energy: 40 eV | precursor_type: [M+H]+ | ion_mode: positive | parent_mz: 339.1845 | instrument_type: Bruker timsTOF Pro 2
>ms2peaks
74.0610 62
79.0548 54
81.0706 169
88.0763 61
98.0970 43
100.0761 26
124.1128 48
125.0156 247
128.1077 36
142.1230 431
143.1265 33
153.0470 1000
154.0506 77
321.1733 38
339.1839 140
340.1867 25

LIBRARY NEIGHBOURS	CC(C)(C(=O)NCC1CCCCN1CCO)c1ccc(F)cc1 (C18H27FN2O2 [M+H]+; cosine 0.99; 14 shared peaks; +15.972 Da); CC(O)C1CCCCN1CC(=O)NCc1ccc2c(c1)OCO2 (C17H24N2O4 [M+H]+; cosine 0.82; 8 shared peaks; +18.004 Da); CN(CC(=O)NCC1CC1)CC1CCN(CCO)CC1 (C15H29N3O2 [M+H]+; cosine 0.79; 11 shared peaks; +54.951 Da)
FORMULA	C18H27ClN2O2
FRAGMENTS	153.0470 C9H10Cl+, 142.1230 C8H16NO+, 125.0156 C7H6Cl+, 81.0706 C6H9+, 74.0610 C3H8NO+
DIAGNOSTIC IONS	125.0156 = chlorobenzyl
RDBE	6
SMILES	CC(C)(C(=O)NCC1CCCCN1CCO)c1cccc(Cl)c1
